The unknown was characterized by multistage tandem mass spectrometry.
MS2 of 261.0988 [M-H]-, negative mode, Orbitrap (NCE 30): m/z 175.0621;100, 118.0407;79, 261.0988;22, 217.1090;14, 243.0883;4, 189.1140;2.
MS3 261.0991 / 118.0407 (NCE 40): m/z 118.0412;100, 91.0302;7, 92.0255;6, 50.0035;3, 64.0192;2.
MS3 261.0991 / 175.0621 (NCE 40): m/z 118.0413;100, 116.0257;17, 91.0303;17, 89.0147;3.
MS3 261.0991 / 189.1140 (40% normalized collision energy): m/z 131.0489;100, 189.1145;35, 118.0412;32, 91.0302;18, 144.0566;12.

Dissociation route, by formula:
C12H13N4O3-, minus C6H9NO3 gives C6H4N3-
C12H13N4O3-, minus C4H6O2 gives C8H7N4O-
C12H13N4O3-, minus C2O3 gives C10H13N4-
Question: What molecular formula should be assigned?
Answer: C12H14N4O3
Question: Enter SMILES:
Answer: CN(CCCC(=O)O)C(=O)c1ncnc2[nH]ccc12
